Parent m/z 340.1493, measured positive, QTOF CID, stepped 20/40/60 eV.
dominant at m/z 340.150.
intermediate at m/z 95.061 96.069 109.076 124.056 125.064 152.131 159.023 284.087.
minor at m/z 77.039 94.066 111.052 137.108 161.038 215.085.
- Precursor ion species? [M+H]+
- Formula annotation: C16H22FN3O2S
- SMILES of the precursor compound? Cc1nn(CC(C)C)c(C)c1S(=O)(=O)N(C)c1ccccc1F
- Best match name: N-(2-fluorophenyl)-N,3,5-trimethyl-1-(2-methylpropyl)-1H-pyrazole-4-sulfonamide
